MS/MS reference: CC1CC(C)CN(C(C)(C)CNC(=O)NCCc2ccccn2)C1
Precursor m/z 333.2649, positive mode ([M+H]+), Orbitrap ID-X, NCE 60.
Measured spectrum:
55.054 25
72.080 13
97.101 7
106.065 84
114.127 100
149.071 23
176.118 18
211.180 5
